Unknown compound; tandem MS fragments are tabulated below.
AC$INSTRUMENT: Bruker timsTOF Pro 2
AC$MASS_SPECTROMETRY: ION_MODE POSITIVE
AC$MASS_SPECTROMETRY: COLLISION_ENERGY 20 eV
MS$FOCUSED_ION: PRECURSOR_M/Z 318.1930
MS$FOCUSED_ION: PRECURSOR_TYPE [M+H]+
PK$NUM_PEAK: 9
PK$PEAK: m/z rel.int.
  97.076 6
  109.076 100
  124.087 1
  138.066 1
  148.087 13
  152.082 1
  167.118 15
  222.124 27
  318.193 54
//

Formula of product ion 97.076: C5H9N2+. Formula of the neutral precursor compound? C16H23N5O2. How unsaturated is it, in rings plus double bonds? 8. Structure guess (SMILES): Cc1c(CNC(=O)C2CCCOC2c2ccnn2C)cnn1C.
